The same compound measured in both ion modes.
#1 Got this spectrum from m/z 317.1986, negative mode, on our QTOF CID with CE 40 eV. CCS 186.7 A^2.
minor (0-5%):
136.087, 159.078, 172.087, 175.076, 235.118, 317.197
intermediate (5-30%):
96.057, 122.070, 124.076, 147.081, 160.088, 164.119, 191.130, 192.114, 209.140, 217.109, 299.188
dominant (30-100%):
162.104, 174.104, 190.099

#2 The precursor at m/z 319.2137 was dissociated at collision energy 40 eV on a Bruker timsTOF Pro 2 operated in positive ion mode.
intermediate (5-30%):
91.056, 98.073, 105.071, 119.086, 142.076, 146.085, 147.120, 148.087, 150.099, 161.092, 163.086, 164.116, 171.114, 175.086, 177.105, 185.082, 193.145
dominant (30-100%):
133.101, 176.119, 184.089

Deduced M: 318.2059 from 317.1986 as [M-H]-, 318.2064 from 319.2137 as [M+H]+.
1. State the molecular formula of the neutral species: C17H26N4O2
2. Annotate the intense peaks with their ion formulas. from the [M-H]- precursor, 217.109 C11H13N4O-; 190.099 C10H12N3O-; 174.104 C10H12N3-; 162.104 C9H12N3-; 124.076 C7H10NO-
3. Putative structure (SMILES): CCc1nnc(C2CC(O)C(CNC(=O)C(C)=C3CCC3)C2)[nH]1
